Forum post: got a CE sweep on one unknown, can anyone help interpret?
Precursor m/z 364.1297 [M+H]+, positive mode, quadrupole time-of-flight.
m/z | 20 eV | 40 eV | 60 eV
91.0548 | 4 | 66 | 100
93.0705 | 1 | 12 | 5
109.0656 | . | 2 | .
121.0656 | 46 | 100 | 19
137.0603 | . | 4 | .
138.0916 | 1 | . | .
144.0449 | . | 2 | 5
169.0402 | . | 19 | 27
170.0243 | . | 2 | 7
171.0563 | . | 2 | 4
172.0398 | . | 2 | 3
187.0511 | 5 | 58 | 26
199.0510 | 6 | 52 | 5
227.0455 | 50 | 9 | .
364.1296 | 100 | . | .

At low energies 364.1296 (C20H18N3O4+) dominates the spectrum; 91.0548 (C7H7+) does so at high energies.
{"fragments": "227.0455 C12H7N2O3+, 199.0510 C11H7N2O2+, 187.0511 C10H7N2O2+, 169.0402 C10H5N2O+, 121.0656 C8H9O+, 93.0705 C7H9+, 91.0548 C7H7+", "formula": "C20H17N3O4", "smiles": "COc1ccccc1CNC(=O)Cn1cnc2c(oc3ccccc32)c1=O"}
